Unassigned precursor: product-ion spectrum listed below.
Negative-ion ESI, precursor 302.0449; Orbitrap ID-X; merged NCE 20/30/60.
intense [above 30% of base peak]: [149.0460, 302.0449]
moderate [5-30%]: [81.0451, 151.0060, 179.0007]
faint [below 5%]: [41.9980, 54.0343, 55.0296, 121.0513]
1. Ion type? [M-H]-
2. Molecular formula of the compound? C13H10ClN5O2
3. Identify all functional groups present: amide, benzene ring, pyrazole, aryl chloride
4. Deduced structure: Cn1nccc1C(=O)Nc1nnc(-c2ccccc2Cl)o1
